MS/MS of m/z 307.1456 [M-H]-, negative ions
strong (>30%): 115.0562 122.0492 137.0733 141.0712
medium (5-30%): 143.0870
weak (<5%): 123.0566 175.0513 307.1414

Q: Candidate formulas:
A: C19H20N2O2 (+1.3 ppm), C12H25FN4S2 (+7.8 ppm), C13H25ClN2O4 (+8.4 ppm), C16H24N2O2S (-9.6 ppm); 26 CHNOPSFCl formulas within 10 ppm
Q: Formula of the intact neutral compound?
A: C19H20N2O2
Q: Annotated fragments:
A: 143.0870 C11H11-, 141.0712 C11H9-, 137.0733 C7H9N2O-, 122.0492 C6H6N2O-, 115.0562 C9H7-
Q: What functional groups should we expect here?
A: amide, benzene ring, pyridine
Q: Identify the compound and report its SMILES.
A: c1(C)cc(=O)n(C)cc1NC(=O)C1CC12CCc1ccccc12
Q: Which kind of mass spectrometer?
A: Bruker timsTOF Pro 2
Q: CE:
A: 40 eV
Q: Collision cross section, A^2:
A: 182.7
